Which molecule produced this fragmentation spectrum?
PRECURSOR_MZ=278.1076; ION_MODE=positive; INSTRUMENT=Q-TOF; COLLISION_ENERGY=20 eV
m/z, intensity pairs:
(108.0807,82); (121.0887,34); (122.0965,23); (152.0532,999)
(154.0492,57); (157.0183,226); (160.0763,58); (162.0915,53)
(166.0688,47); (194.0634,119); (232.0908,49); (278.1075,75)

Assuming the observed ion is [M+H]+, M is 278.1076 - 1.0073 = 277.1003 Da.
Tolerance 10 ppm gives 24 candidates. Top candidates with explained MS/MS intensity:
C9H16FN5O2S -2.0 ppm, 94%
C12H15N5OS +2.1 ppm, 97%
C10H20N3O2PS -3.8 ppm, 81%
C6H17F2N5O3S -6.1 ppm, 78%
C11H19NO5S +7.0 ppm, 68%
The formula C12H15N5OS best accounts for the observed fragments, at +2.1 ppm and RDBE 8.
Observed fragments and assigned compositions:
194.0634 C10H12NOS+, loss of C2H4N4
160.0763 C10H10NO+, loss of C2H6N4S
157.0183 C4H5N4OS+, loss of C8H11N
152.0532 C8H10NS+, loss of C4H6N4O
108.0807 C7H10N+, loss of C5H6N4OS
The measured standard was N-(2,3-dimethylphenyl)-2-[(1-methyl-1H-1,2,3,4-tetrazol-5-yl)sulfanyl]acetamide (C12H15N5OS), SMILES c1ccc(C)c(C)c1NC(=O)CSc1nnnn1C.
